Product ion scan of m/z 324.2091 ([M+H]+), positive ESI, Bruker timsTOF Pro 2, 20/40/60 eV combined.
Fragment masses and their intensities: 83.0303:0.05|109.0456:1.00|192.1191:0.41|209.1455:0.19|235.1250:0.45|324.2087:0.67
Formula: C17H26FN3O2
Smiles: CCC(CO)NC(=O)NC1CCN(Cc2ccccc2F)CC1
